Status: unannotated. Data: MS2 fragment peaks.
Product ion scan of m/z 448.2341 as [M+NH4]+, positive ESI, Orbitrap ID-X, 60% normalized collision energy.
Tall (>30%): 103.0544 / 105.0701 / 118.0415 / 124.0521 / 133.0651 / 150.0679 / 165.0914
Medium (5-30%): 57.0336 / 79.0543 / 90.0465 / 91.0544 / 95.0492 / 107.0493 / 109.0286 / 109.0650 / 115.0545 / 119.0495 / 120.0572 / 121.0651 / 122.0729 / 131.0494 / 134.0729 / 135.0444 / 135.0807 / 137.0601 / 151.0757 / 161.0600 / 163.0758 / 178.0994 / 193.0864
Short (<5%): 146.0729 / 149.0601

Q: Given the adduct [M+NH4]+, what is the neutral mass? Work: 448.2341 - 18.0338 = 430.2003 Da.
Even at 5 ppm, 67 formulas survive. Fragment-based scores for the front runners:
C15H24F2N10O3 +0.4 ppm, 100%
C25H26N4O3 -0.5 ppm, 100%
C16H28FN8O3P -0.8 ppm, 100%
C17H30N6O5S +1.0 ppm, 100%
C24H30O7 +2.6 ppm, 100%
Tie-break: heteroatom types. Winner C24H30O7 (+2.6 ppm, RDBE 10); runner-up C25H26N4O3 needs more element kinds.
Breaking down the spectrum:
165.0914 C10H13O2+, loss of C14H21NO5
150.0679 C9H10O2+, loss of C15H24NO5
133.0651 C9H9O+, loss of C15H25NO6
118.0415 C8H6O+, loss of C16H28NO6
105.0701 C8H9+, loss of C16H25NO7
Result: Maceneolignan H | C24H30O7 | C=CCc1cc(OC)c(OC(C)C(OC(C)=O)c2ccc(OC)c(OC)c2)c(OC)c1
NP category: Shikimates and Phenylpropanoids / Lignans
